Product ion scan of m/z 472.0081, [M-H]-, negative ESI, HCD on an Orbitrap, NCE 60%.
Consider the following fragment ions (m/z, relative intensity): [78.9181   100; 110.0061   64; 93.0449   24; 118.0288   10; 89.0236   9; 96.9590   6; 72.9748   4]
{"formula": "C19H16BrN5O3S", "smiles": "O(C(=O)c1c(Br)cnn1C)c1cccc(C=NNC(=O)CSc2ccccn2)c1"}
